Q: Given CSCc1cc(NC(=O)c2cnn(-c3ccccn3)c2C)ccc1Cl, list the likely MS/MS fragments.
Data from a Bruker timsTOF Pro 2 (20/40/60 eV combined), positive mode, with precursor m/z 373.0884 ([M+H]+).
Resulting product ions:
78.034  7 "C5H4N+"
102.035  5 "C7H4N+"
131.062  2
138.012  4
145.041  6
166.007  47
184.052  6
186.067  54
289.109  3 "C17H13N4O+"
325.086  100 "C17H14ClN4O+"
373.089  16 "C18H18ClN4OS+"
CCS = 184.9
